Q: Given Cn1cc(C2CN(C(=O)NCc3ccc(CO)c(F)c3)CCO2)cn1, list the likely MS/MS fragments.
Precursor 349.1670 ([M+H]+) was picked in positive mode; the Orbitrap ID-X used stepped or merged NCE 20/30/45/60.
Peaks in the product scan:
Major (above 30% of base peak): [168.113, 331.157]
Moderate (5-30%): [44.049, 83.060, 86.060, 91.054, 95.060, 109.045, 109.076, 111.060, 123.079, 125.071, 138.071, 139.055, 193.108, 194.092]
